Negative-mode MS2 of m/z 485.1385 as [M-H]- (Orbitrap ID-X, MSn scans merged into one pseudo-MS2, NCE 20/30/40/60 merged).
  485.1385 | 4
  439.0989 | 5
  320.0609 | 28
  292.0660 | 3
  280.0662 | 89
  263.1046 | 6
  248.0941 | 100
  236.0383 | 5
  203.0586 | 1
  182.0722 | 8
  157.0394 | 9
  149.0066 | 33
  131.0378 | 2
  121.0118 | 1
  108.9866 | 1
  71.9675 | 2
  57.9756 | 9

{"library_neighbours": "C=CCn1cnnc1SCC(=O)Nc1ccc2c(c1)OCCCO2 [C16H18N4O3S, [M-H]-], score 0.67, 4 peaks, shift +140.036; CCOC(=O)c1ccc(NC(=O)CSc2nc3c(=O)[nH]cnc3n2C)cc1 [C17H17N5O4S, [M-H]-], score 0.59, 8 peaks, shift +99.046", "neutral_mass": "486.1474", "formula": "C25H22N6O3S", "fragments": "439.0989 C23H15N6O2S-, 320.0609 C16H10N5OS-, 280.0662 C14H10N5S-, 248.0941 C14H10N5-, 236.0383 C11H10NO3S-, 149.0066 C8H5OS-, 57.9756 CNS-", "groups": "ester; amide; thioether; benzene ring; pyrazole", "smiles": "CCOC(=O)c1ccccc1NC(=O)CSc1nnc2c3cc(-c4ccc(C)cc4)nn3ccn12"}
